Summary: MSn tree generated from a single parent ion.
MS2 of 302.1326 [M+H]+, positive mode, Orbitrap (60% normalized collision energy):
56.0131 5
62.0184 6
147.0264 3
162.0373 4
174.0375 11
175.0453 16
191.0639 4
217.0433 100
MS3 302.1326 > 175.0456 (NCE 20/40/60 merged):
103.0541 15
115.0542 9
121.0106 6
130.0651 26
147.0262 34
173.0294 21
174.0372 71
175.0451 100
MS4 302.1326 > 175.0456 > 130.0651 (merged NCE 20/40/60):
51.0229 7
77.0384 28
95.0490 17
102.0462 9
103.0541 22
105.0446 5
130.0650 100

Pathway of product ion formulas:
C16H20N3OS+ -(C6H11N2O)-> C10H9NS+ -(CHS)-> C9H8N+
formula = C16H19N3OS
smiles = O=C(NCc1cncc(-c2cccs2)c1)NC1CCCC1
